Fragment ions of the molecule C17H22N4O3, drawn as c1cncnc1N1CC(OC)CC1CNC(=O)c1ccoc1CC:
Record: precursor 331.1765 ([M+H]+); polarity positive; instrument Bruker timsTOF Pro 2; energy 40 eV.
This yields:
| m/z | rel. int. | ion |
|---|---|---|
| 108.0212 | 3 |  |
| 108.0563 | 2 | C5H6N3+ |
| 120.0563 | 3 | C6H6N3+ |
| 123.0446 | 100 | C7H7O2+ |
| 133.0760 | 2 | C8H9N2+ |
| 137.0591 | 5 | C8H9O2+ |
| 152.0825 | 7 | C7H10N3O+ |
| 160.0876 | 16 | C9H10N3+ |
| 192.1137 | 12 | C10H14N3O+ |
| 331.1785 | 2 | C17H23N4O3+ |
